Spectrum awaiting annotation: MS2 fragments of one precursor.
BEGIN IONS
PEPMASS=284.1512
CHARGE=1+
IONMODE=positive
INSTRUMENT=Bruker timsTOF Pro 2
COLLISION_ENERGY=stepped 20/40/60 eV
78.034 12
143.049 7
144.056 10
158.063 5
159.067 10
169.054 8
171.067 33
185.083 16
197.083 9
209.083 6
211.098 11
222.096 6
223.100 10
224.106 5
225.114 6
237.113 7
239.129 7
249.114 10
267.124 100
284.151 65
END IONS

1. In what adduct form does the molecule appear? [M+H]+
2. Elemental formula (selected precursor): C15H18N5O+
3. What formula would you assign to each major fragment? 267.124 C15H15N4O+, 185.083 C10H9N4+, 171.067 C9H7N4+
4. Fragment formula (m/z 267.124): C15H15N4O+
5. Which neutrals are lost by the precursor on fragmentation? H3N (ammonia) to 267.124
6. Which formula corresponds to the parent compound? C15H17N5O
7. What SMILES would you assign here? N#Cc1c(N2CCCC(CC(N)=O)C2)nc2ccccn12
